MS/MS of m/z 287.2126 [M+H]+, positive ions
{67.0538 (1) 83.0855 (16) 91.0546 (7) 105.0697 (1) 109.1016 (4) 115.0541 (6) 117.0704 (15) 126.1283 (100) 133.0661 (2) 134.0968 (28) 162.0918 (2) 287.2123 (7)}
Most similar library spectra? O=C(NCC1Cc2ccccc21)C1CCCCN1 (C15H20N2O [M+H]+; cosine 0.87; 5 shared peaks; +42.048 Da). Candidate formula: C18H26N2O. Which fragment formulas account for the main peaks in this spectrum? 134.0968 C9H12N+, 126.1283 C8H16N+, 117.0704 C9H9+, 115.0541 C9H7+, 109.1016 C8H13+, 91.0546 C7H7+, 83.0855 C6H11+. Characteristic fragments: 91.0546 = benzyl/tropylium. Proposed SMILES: NC(CC1CCCCC1)C(=O)NC1CC1c1ccccc1. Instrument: Bruker timsTOF Pro 2. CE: 20/40/60 eV combined. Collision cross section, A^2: 185.4.
